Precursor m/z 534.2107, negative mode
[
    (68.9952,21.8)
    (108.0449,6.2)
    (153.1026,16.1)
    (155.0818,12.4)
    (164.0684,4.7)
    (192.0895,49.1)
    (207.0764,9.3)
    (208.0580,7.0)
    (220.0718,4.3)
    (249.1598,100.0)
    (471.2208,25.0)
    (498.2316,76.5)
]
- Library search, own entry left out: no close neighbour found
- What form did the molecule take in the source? [M+Cl]-
- Monoisotopic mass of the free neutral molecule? 499.2406
- Possible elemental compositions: C23H32F3N5O4 (+1.3 ppm), C17H34FN7O9 (+2.2 ppm), C23H41ClF2NO4P (-3.4 ppm); 94 CHNOPSFCl formulas within 5 ppm
- what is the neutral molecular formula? C23H32F3N5O4
- Annotate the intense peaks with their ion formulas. 498.2316 C23H31F3N5O4-; 471.2208 C22H30F3N4O4-; 249.1598 C14H21N2O2-; 155.0818 C7H11N2O2-; 108.0449 C6H6NO-; 68.9952 CF3-
- Parent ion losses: ClH (hydrogen chloride) to 498.2316
- Assigned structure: C1C2C(C(C(=O)NC(C#N)CC3CCNC3=O)N1C(=O)C(NC(=O)C(F)(F)F)C(C)(C)C)C2(C)C
- What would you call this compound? Nirmatrelvir
- Instrument: Orbitrap ID-X, MSn scans merged into one pseudo-MS2
- Collision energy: merged NCE 15/20/40/60
